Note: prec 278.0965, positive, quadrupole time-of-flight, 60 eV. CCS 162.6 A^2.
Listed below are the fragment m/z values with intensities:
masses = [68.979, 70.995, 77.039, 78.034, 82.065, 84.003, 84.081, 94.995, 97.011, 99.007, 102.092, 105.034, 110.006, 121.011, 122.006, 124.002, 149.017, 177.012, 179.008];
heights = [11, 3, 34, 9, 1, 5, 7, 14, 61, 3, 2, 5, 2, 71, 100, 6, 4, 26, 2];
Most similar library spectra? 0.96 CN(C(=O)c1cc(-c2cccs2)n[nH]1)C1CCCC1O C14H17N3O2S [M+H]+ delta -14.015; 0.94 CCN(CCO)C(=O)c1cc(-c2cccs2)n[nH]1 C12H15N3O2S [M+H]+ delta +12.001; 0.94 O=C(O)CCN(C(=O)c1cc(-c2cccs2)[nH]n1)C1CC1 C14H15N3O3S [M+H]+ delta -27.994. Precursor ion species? [M+H]+. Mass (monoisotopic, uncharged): 277.0885. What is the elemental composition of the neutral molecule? C13H15N3O2S. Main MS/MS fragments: 177.012 C8H5N2OS+, 149.017 C7H5N2S+, 84.081 C5H10N+, 84.003 C4H4S+, 78.034 C5H4N+. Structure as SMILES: O=C(c1cc(-c2cccs2)n[nH]1)N1CCCC1CO.
